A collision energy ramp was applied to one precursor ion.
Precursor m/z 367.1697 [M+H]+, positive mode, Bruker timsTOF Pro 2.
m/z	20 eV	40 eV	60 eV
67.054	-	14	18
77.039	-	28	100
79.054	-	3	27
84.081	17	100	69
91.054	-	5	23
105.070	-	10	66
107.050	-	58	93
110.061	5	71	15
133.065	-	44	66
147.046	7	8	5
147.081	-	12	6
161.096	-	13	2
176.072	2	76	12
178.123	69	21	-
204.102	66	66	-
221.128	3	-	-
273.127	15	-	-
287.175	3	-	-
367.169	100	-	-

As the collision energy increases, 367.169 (C18H27N2O4S+) gives way to 77.039 (C6H5+) as the dominant ion.
1. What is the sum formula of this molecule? C18H26N2O4S
2. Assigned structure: CS(=O)(=O)CC1(CNC(=O)N2CCC(Oc3ccccc3)CC2)CC1
